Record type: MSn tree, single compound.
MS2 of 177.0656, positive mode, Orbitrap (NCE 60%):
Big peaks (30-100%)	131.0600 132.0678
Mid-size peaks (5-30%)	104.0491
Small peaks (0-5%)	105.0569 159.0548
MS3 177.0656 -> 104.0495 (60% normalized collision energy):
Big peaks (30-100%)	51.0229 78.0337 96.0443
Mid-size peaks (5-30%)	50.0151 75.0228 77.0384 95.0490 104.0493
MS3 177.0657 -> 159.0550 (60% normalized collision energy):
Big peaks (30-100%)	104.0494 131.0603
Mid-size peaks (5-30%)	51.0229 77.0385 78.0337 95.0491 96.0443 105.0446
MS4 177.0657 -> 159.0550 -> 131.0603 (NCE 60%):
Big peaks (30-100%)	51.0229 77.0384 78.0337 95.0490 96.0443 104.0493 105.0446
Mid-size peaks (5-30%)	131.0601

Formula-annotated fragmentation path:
C9H9N2O2+ -(H2O)-> C9H7N2O+ -(CO)-> C8H7N2+
Adduct: [M+H]+
Formula: C9H8N2O2
Smiles: O=C(O)Cc1c[nH]c2cnccc12
